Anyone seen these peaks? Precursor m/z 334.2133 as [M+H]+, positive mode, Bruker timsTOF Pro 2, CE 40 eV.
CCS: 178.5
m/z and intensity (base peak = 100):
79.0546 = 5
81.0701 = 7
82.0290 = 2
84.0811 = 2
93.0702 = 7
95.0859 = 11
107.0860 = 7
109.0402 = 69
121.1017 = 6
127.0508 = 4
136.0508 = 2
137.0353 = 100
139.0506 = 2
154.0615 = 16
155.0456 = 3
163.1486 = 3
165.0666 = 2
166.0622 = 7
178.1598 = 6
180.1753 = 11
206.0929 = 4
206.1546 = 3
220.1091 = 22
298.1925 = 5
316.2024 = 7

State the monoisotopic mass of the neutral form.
333.2052
Report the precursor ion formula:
C18H28N3O3+
Which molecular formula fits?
C18H27N3O3
Detected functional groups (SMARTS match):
amide; alcohol; methoxy; piperidine; pyrimidine
Connectivity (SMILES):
O=C(c1ncc(OC)cn1)N1CCCCC1C1CC(C)CCC1O
State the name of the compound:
2-[1-(5-methoxypyrimidine-2-carbonyl)piperidin-2-yl]-4-methylcyclohexan-1-ol
